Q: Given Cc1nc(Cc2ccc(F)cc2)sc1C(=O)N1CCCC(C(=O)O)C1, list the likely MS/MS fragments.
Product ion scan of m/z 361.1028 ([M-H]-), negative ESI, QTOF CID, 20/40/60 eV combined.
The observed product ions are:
(70.995 | 37), (206.045 | 100) "C11H9FNS-", (317.112 | 27) "C17H18FN2OS-", (361.102 | 82) "C18H18FN2O3S-"
CCS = 195.3
